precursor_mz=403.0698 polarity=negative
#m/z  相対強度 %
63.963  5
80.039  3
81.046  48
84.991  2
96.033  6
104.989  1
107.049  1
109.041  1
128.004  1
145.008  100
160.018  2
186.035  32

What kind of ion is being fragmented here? [M-H]-. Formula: C15H15F3N4O4S. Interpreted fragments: 186.035 C6H8N3O2S-, 145.008 C4H5N2O2S-, 81.046 C4H5N2-. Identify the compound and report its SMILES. N(C1CCN(c2cccc(OC(F)(F)F)c2)C1=O)S(=O)(=O)c1cn(C)cn1. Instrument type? Bruker timsTOF Pro 2. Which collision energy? 60 eV. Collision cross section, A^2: 193.2.
